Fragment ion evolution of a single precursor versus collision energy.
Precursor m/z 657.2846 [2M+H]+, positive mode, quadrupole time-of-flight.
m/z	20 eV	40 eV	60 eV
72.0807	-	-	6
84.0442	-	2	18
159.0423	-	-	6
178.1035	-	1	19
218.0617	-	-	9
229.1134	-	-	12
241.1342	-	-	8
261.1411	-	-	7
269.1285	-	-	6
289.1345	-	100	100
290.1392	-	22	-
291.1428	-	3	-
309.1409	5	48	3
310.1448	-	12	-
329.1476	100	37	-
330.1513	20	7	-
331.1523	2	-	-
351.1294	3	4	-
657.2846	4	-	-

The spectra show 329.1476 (C16H20F3N2O2+) as the strongest signal at low energy, with 289.1345 (C16H18FN2O2+) taking its place at high energy.
{"formula": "C16H19F3N2O2", "smiles": "CC(C)(CNC(=O)C1CCC(=O)N1)c1cccc(C(F)(F)F)c1"}
